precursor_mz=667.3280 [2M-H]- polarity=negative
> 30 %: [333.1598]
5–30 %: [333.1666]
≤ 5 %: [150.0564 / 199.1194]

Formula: C21H22N2O2
Precursor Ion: C42H43N4O4-
Fragments: 333.1598 C21H21N2O2-, 150.0564 C8H8NO2-
Groups: amide, phenol, benzene ring, indole, piperidine
Smiles: Cc1ccc(C(=O)N2CCC(c3cc4ccccc4[nH]3)CC2)c(O)c1
Name: 2-[4-(1H-indol-2-yl)piperidine-1-carbonyl]-5-methylphenol
Instrument: Bruker timsTOF Pro 2
Collision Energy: 40 eV
Ccs: 263.1
